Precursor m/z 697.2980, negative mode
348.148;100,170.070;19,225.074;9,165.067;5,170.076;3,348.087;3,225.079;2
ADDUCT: [2M-H]-
FORMULA: C19H19N5O2
FRAGMENTS: 348.148 C19H18N5O2-, 170.070 C10H8N3-, 165.067 C8H9N2O2-
GROUPS: amide; methoxy; pyridine; imidazole
SMILES: COc1cccnc1CC(=O)N1CCc2nc[nH]c2C1c1cccnc1
INSTRUMENT: Bruker timsTOF Pro 2
COLLISION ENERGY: 20/40/60 eV combined
